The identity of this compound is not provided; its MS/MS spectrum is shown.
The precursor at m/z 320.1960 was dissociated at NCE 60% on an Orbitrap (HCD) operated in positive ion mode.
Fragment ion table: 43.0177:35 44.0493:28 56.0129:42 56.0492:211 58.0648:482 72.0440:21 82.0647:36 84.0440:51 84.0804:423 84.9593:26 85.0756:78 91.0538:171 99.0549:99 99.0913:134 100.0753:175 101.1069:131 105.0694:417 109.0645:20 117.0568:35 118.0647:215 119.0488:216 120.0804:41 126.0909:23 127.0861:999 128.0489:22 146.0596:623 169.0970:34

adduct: [M+H]+
fragments: 146.0596 C9H8NO+, 127.0861 C6H11N2O+, 119.0488 C8H7O+, 118.0647 C8H8N+, 105.0694 C8H9+, 84.0804 C5H10N+, 58.0648 C3H8N+, 56.0492 C3H6N+
formula: C17H25N3O3
groups: amide, methoxy, urea, benzene ring
smiles: COCc1ccccc1CNC(=O)N1CCCN(C(C)=O)CC1
